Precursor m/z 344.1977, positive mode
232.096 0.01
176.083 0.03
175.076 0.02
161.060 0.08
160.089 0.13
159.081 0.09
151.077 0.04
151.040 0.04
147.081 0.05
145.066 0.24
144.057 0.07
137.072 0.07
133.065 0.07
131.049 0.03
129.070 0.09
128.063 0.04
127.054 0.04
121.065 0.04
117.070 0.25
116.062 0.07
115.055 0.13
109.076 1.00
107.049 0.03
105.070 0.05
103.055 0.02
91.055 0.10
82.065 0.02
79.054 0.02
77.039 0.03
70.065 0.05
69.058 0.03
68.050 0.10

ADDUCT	[M+H]+
FORMULA	C19H25N3O3
FRAGMENTS	160.089 C9H10N3+, 159.081 C11H11O+, 145.066 C10H9O+, 117.070 C9H9+, 115.055 C9H7+, 109.076 C6H9N2+, 91.055 C7H7+, 68.050 C4H6N+
GROUPS	amide; methoxy; benzene ring; pyrrolidine; pyrazole
SMILES	COc1ccc(C2CCCN2C(=O)Cc2c(C)n[nH]c2C)cc1OC
INSTRUMENT	Bruker timsTOF Pro 2
COLLISION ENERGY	60 eV
CCS	186.0
